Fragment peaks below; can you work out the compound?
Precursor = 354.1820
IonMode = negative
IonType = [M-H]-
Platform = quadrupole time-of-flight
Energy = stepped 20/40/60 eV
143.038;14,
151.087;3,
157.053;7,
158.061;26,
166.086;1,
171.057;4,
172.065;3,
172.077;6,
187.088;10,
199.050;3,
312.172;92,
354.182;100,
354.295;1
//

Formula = C20H25N3O3
Smiles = COc1cc(CNC(=O)C(NC(C)=O)C2CCCC2)c2ccccc2n1
Name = 2-cyclopentyl-2-acetamido-N-[(2-methoxyquinolin-4-yl)methyl]acetamide
